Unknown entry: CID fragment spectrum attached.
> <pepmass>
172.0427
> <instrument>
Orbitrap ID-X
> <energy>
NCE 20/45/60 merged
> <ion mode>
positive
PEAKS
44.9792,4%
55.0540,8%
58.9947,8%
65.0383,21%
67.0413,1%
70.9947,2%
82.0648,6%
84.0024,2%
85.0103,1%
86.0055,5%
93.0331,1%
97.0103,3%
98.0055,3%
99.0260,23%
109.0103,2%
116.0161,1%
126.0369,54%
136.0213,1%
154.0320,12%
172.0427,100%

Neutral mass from [M+H]+: 172.0427 - 1.0073 = 171.0354 Da.
Neutral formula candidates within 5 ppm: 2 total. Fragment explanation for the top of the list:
C7H9NO2S +0.1 ppm, 100%
C5H3F2N5 -1.3 ppm, 13%
Only C7H9NO2S explains m/z 126.0369, assigning it to C6H8NS+; C5H3F2N5 does not.
C7H9NO2S (+0.1 ppm, RDBE 4) gives the best fit to the product ions.
Interpretation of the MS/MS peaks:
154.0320 C7H8NOS+, loss of water (H2O)
126.0369 C6H8NS+, loss of formic acid (or H2O + CO) (CH2O2)
86.0055 C3H4NS+, loss of C4H6O2
Observed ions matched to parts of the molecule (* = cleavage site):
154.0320 *C(=O)c1ncsc1C(C)C
126.0369 *c1ncsc1C(C)C
86.0055 *c1ncsc1*
Formula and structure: C7H9NO2S; CC(C)c1scnc1C(=O)O
